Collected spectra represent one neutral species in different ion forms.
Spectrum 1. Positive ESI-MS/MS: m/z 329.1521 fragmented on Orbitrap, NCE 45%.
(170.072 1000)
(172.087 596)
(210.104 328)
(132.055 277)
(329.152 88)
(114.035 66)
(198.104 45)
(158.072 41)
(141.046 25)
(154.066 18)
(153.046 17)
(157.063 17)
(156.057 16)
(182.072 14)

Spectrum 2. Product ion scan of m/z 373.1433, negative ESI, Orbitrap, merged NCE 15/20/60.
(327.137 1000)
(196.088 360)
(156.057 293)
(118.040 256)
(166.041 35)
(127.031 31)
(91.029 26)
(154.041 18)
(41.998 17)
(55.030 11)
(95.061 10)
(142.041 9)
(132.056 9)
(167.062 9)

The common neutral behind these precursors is 328.1448 from 329.1521 as [M+H]+; 328.1451 from 373.1433 as [M+HCOO]-.
- Predicted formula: C16H17FN6O
- Determine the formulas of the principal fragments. from the [M+HCOO]- precursor, 327.137 C16H16FN6O-, 166.041 C10H4N3-, 156.057 C9H6N3-, 127.031 C8H3N2-, 118.040 C6H4N3-
- Elucidated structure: Cc1nc(N(C)CC2CN(c3ccc(C#N)cn3)C2)[nH]c(=O)c1F
